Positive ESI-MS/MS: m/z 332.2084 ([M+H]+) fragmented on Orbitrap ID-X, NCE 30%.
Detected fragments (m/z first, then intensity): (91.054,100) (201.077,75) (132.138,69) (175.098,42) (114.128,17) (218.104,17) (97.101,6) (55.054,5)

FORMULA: C17H25N5O2
SMILES: CCC(CC)(CO)CNC(=O)Nc1ncn(Cc2ccccc2)n1
